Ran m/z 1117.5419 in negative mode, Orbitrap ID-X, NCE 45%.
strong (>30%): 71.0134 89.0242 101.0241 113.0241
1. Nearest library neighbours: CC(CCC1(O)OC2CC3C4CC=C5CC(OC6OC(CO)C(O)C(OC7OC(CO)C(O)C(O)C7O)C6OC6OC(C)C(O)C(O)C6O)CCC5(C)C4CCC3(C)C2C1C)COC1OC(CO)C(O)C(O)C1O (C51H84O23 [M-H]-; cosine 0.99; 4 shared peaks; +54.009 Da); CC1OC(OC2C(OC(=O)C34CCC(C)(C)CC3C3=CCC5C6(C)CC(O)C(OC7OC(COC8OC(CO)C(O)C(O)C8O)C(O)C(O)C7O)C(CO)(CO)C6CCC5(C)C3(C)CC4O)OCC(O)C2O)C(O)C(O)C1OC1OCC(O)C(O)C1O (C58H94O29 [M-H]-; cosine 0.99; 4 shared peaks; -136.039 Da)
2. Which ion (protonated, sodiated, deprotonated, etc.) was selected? [M-H]-
3. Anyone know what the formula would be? C54H86O24
4. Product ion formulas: 113.0241 C5H5O3-; 101.0241 C4H5O3-; 89.0242 C3H5O3-; 71.0134 C3H3O2-
5. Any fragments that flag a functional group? 113.0241 = hexuronic-acid or hexose ring fragment
6. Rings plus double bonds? 12
7. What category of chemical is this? Lipids and lipid-like molecules > Prenol lipids > Terpene glycosides
8. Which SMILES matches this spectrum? CC1(C)CCC2(C(=O)OC3OC(CO)C(O)C(O)C3O)CCC3(C)C(=CCC4C5(C)CCC(OC6OC(C(=O)O)C(OC7OC(CO)C(O)C(O)C7O)C(OC7OC(CO)C(O)C(O)C7O)C6O)C(C)(C)C5CCC43C)C2C1
